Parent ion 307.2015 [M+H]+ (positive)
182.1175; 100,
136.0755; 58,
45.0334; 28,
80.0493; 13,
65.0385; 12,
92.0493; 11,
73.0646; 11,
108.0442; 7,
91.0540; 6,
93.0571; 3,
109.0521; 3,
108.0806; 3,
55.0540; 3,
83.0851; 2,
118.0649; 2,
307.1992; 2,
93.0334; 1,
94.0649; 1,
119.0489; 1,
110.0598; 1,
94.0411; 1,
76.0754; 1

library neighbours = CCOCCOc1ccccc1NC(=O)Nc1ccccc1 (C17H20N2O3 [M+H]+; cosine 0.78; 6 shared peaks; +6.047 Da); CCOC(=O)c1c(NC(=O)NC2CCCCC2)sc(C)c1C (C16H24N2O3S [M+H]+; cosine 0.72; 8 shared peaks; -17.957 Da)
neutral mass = 306.1943
candidate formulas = C15H28F2N2S (+0.3 ppm), C17H26N2O3 (-0.4 ppm), C11H27N6O2P (+3.0 ppm); 7 CHNOPSFCl formulas within 5 ppm
formula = C17H26N2O3
fragments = 182.1175 C10H16NO2+; 136.0755 C8H10NO+; 108.0442 C6H6NO+; 92.0493 C6H6N+; 80.0493 C5H6N+; 73.0646 C4H9O+; 65.0385 C5H5+; 45.0334 C2H5O+
smiles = CCOCCOc1ccccc1NC(=O)NC1CCCCC1
instrument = Orbitrap ID-X, MSn scans merged into one pseudo-MS2
collision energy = NCE 15/20/40/60 merged
